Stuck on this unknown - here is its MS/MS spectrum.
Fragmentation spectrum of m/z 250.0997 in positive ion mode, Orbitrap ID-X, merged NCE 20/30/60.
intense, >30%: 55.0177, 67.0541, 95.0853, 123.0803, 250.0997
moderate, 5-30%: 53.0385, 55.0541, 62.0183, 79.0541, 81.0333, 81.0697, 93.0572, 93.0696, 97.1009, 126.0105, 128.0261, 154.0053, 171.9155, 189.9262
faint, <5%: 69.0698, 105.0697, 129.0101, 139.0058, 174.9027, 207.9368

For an [M+H]+ ion, the uncharged species has mass 250.0997 - 1.0073 = 249.0924 Da.
Of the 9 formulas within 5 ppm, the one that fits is C14H16ClNO (+1.5 ppm, RDBE 7).
Product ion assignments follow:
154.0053 C7H5ClNO+, loss of C7H12
128.0261 C6H7ClN+, loss of C8H10O
123.0803 C8H11O+, loss of C6H6ClN
97.1009 C7H13+, loss of C7H4ClNO
95.0853 C7H11+, loss of C7H6ClNO
79.0541 C6H7+, loss of C8H10ClNO
67.0541 C5H7+, loss of C9H10ClNO
Our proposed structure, O=C(Nc1cccc(Cl)c1)C1C2CCCCC21, matches the formula C14H16ClNO.
